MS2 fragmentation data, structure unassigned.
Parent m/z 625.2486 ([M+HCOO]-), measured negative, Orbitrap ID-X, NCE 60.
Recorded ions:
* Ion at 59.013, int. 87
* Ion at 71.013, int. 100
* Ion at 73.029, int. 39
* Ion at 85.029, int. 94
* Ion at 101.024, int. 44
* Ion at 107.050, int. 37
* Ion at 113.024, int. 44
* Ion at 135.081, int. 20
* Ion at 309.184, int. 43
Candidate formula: C29H40O12
Which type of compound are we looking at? Lipids and lipid-like molecules > Steroids and steroid derivatives > Steroidal glycosides
Present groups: alcohol, glycoside, epoxide, steroid-type tetracycle
Canonical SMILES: CC12CCC3C(CCC4(OC5OC(CO)C(O)C(O)C5O)C5OC5CCC34O)C1(O)CC(O)C2c1ccc(=O)oc1
